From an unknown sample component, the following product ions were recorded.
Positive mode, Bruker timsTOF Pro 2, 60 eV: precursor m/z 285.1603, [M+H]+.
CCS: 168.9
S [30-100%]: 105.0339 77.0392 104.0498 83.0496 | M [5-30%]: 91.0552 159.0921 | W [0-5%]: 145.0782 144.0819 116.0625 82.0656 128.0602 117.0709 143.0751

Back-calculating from [M+H]+, 285.1603 - 1.0073 yields a neutral mass of 284.1530 Da.
Against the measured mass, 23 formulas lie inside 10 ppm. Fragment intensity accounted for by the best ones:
C10H20N8S -0.5 ppm, 99%
C17H20N2O2 +1.9 ppm, 100%
C10H17FN8O +7.3 ppm, 99%
Top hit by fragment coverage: C17H20N2O2 [+1.9 ppm, RDBE 9]
Proposed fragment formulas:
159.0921 C10H11N2+, loss of C7H10O2
145.0782 C9H9N2+, loss of C8H12O2
144.0819 C10H10N+, loss of C7H11NO2
83.0496 C5H7O+, loss of C12H14N2O
77.0392 C6H5+, loss of C11H16N2O2; phenyl
Fragmentation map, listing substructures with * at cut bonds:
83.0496 *C(=O)C1CCC1
77.0392 *c1ccccc1
The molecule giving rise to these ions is c1cccc(-c2nc(CCNC(=O)C3CCC3)c(C)o2)c1 (C17H20N2O2).
